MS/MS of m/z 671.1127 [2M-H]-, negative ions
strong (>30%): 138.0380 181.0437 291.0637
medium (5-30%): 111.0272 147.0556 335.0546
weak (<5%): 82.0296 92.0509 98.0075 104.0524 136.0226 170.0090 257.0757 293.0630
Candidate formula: C15H16N2O3S2
Assigned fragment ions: 291.0637 C14H15N2OS2-; 181.0437 C8H9N2OS-; 138.0380 C7H8NS-; 111.0272 C6H7S-
functional_groups: carboxylic acid, lactam, thiophene, thiazole
SMILES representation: O=C(O)C1CCC(=O)N(CCc2cccs2)C1c1cscn1
Which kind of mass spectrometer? Bruker timsTOF Pro 2
Which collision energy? 60 eV
CCS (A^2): 249.7
